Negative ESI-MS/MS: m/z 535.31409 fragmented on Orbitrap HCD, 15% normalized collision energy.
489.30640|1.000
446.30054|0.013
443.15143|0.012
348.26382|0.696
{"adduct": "[M+HCOO]-", "formula": "C26H42N4O5", "smiles": "n1c(NC(=O)CCCCCCCCCCCCCCC)ccn(C2OC(CO)C(O)C2C#N)c1=O", "name": "Sapacitabine"}
